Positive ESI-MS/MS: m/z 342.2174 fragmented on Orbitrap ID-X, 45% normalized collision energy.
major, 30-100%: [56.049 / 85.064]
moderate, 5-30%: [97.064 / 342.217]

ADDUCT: [M+H]+
FORMULA: C20H27N3O2
SMILES: c12ccccc1nc(C(C)(C)C)n2C1CN(C(=O)C2CCCCO2)C1
